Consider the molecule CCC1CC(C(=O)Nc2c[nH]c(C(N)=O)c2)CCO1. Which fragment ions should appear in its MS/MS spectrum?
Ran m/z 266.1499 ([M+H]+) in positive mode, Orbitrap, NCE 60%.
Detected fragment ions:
41.039 6
54.034 14
55.054 96
56.050 17
57.034 13
67.054 85
69.034 9
69.070 13
71.049 4
81.045 47
83.061 93
93.070 17
95.049 8
95.086 100
109.040 66
120.032 7
124.051 4
125.035 30
127.051 13
